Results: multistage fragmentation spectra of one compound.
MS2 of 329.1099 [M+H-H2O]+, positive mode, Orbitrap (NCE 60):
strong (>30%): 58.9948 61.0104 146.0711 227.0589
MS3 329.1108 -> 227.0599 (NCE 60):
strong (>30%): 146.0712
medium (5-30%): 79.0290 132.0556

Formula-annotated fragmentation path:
C13H21N4O2S2+ -(C5H10S)-> C8H11N4O2S+
Neutral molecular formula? C13H22N4O3S2. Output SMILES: CSCC(C)(O)CNc1ccc(S(=O)(=O)NCC2CC2)nn1.
